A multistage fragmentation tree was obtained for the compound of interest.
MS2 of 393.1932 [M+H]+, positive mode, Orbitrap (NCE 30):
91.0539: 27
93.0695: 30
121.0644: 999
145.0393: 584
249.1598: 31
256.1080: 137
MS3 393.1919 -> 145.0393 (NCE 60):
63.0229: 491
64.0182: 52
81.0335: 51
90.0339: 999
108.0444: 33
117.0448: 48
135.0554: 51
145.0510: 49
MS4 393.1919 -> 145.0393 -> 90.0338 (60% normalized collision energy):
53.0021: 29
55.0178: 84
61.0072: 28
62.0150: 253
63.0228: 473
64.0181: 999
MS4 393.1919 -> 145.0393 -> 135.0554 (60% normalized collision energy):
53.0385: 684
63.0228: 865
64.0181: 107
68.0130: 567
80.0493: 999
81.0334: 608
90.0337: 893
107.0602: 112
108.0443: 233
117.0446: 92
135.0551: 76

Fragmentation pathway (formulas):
C22H25N4O3+ -(C14H20N2O2)-> C8H5N2O+ -(C2HNO)-> C6H4N+
Which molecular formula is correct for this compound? C22H24N4O3
Inferred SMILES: COc1ccccc1CNC(=O)C1CCCN(C(=O)c2ccc3[nH]ncc3c2)C1
